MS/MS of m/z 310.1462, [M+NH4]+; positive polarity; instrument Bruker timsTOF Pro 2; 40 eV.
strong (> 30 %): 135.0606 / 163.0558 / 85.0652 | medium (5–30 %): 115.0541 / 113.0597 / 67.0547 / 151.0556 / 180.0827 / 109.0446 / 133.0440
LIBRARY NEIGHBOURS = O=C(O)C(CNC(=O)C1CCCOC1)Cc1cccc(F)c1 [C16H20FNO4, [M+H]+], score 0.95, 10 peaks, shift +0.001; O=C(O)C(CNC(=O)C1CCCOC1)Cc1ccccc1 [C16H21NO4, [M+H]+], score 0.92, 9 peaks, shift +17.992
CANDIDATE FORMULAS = C14H14F2N4O (-4.1 ppm), C9H20N6OS2 (-5.6 ppm), C19H16O3 (+8.3 ppm); 32 CHNOPSFCl formulas within 10 ppm
FORMULA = C14H14F2N4O
DIAGNOSTIC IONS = 109.0446 = fluorobenzyl
SMILES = c12c(F)ccc(F)c1CCN(C(=O)NCc1cc[nH]n1)C2
NAME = 5,8-difluoro-N-[(1H-pyrazol-3-yl)methyl]-1,2,3,4-tetrahydroisoquinoline-2-carboxamide
